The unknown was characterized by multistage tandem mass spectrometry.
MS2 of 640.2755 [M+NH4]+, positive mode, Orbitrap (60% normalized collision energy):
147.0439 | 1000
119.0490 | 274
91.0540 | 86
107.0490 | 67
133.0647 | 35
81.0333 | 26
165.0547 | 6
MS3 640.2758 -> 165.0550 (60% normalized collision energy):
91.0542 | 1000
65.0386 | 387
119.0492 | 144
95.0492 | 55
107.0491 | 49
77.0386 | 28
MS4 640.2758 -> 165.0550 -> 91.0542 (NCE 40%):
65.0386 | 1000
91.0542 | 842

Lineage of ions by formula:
C34H42NO11+ -(C25H33NO8)-> C9H9O3+ -(C2H2O3)-> C7H7+
{"formula": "C34H38O11", "class": "Linear diarylheptanoids", "smiles": "O=C(CCc1ccc(O)cc1)CC(CCc1ccc(O)cc1)OC1OC(COC(=O)C=Cc2ccc(O)cc2)C(O)C(O)C1O"}
